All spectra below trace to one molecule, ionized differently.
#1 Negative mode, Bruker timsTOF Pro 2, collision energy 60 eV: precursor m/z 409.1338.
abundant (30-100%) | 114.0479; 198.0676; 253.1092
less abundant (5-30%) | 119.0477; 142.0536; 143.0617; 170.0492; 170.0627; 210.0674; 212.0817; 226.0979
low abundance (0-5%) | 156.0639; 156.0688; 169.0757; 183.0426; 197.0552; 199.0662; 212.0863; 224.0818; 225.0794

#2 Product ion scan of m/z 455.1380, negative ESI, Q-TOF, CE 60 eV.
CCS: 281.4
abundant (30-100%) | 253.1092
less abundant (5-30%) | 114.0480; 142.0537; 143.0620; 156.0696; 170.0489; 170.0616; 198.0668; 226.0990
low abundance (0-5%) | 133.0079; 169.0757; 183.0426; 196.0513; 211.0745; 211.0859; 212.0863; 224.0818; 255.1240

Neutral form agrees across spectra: 410.1411 from 409.1338 as [M-H]-, 410.1398 from 455.1380 as [M+HCOO]-.
- So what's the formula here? C21H22N4O3S
- Assign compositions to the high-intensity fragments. from the [M-H]- precursor, 253.1092 C14H13N4O-, 226.0979 C13H12N3O-, 198.0676 C11H8N3O-, 170.0492 C10H6N2O-, 143.0617 C9H7N2-
- Connectivity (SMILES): O=C(c1c[nH]nc1-c1ccccc1)N1CCN(S(=O)(=O)Cc2ccccc2)CC1
